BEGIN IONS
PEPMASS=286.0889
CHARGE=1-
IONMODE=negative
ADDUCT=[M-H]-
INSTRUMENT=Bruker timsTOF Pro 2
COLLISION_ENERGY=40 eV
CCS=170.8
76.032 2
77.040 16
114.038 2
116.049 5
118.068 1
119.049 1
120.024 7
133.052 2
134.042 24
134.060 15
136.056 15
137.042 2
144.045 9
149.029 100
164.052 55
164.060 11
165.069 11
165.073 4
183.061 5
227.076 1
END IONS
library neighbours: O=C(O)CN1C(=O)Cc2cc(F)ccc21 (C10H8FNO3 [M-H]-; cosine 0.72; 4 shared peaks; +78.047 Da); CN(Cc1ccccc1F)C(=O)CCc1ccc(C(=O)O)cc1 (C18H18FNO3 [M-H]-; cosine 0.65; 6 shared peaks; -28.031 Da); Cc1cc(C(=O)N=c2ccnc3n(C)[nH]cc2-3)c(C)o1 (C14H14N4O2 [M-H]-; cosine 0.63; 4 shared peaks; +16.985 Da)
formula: C16H14FNO3
precursor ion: C16H13FNO3-
fragments: 164.052 C9H7FNO-; 149.029 C8H4FNO-; 134.042 C8H5FN-
smiles: CN(Cc1ccc(F)cc1)C(=O)c1cccc(C(=O)O)c1
